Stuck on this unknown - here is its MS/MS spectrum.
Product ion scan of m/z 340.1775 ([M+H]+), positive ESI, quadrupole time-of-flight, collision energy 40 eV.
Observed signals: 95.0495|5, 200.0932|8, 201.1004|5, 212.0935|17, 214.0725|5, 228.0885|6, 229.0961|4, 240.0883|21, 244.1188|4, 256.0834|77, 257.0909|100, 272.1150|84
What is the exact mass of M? 339.1695
What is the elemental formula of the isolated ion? C18H22N5O2+
Fragment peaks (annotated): 272.1150 C13H14N5O2+; 257.0909 C12H11N5O2+; 256.0834 C12H10N5O2+
Label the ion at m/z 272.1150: C13H14N5O2+
Mass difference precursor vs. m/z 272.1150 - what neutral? C5H8
Q: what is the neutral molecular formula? C18H21N5O2
Equivalents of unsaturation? 11
Does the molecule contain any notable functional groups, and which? methoxy, aniline nitrogen, benzene ring, imidazole, pyrimidine
Proposed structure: COc1ccc(Nc2ncnc3c2ncn3C)cc1OC1CCCC1
Name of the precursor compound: N-[3-(cyclopentyloxy)-4-methoxyphenyl]-9-methyl-9H-purin-6-amine
